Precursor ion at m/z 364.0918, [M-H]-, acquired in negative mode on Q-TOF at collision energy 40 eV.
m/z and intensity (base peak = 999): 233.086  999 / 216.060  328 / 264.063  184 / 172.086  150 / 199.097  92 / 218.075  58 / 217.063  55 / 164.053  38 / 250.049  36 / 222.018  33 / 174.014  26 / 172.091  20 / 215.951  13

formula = C15H19N5O2S2
groups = amide; aniline nitrogen; urea; thioether; thiophene; pyrimidine
smiles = C1Cc2c(sc3nc(SCC(=O)NC(=O)NC)nc(N)c23)CC1C
